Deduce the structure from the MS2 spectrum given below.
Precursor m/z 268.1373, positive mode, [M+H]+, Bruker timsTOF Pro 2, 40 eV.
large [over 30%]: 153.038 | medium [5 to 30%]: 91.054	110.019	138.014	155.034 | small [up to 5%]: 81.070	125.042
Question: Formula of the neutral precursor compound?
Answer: C14H21NO2S
Question: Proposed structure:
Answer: CCc1sc(C(=O)N2CCC(O)CC2C)cc1C
Question: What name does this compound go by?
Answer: (2S,4S)-1-(5-ethyl-4-methylthiophene-2-carbonyl)-2-methylpiperidin-4-ol
